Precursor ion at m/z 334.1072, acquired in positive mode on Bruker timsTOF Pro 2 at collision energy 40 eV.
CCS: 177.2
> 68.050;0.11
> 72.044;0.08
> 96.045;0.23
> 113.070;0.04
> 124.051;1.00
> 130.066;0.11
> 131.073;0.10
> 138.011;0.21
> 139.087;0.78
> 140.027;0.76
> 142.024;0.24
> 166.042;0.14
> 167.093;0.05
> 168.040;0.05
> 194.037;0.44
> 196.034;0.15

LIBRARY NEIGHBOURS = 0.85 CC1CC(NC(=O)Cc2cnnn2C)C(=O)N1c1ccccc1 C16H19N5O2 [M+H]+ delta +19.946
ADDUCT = [M+H]+
CANDIDATE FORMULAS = C15H16ClN5O2 (+2.0 ppm), C21H16FNS (+3.5 ppm), C14H17F2NO6 (-7.4 ppm); 72 CHNOPSFCl formulas within 10 ppm
FORMULA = C15H16ClN5O2
FRAGMENTS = 194.037 C10H9ClNO+, 140.027 C7H7ClN+, 138.011 C7H5ClN+, 124.051 C5H6N3O+, 96.045 C5H6NO+
NAME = N-[1-(2-chlorophenyl)-2-oxopyrrolidin-3-yl]-2-(1-methyl-1H-1,2,3-triazol-5-yl)acetamide
SMILES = Cn1nncc1CC(=O)NC1CCN(c2ccccc2Cl)C1=O
